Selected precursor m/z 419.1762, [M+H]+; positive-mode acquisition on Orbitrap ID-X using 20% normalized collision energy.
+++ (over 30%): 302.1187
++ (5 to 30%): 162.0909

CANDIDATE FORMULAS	C25H23FN2O3 (-0.8 ppm), C16H25F2N6O3P (-1.1 ppm), C13H26N10O2S2 (+1.8 ppm), C14H25F3N4O7 (+3.3 ppm), C22H24F2N2O4 (-3.6 ppm); 77 CHNOPSFCl formulas within 5 ppm
FORMULA	C25H23FN2O3
PRECURSOR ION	C25H24FN2O3+
GROUPS	amide, methoxy, benzene ring, indole, aryl fluoride
SMILES	c1(C(CNC(=O)COc2ccc(F)cc2)c2c[nH]c3ccccc23)ccc(OC)cc1
